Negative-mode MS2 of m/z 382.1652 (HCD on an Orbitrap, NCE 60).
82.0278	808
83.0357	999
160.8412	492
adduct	[M+Cl]-
candidate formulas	C17H25N5O3 (+0.2 ppm), C13H29F3N3O2P (+2.4 ppm), C14H26FN5O4 (-3.1 ppm), C12H25F4N5O2 (+3.9 ppm); 13 CHNOPSFCl formulas within 5 ppm
formula	C17H25N5O3
precursor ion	C17H25ClN5O3-
fragments	83.0357 C2H3N4-; 82.0278 C2H2N4-
smiles	c1(CNc2ncn[nH]2)ccc(OCC(=O)NC(C)(C)C)c(OCC)c1
